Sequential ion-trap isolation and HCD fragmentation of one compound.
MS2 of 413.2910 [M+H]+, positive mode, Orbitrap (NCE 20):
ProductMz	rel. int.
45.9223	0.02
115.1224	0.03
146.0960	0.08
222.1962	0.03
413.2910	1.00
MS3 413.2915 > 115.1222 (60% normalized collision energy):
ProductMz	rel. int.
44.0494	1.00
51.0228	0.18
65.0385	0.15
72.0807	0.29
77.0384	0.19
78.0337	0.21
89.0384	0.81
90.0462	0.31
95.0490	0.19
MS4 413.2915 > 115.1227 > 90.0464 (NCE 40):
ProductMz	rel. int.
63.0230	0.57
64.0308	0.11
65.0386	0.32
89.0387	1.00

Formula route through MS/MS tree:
C24H37N4O2+ -(C18H22N2O2)-> C6H15N2+
Formula: C24H36N4O2
Smiles: CCN1CCN(C(=O)CC2CCN(C(=O)C3(c4cccnc4)CCCC3)CC2)CC1
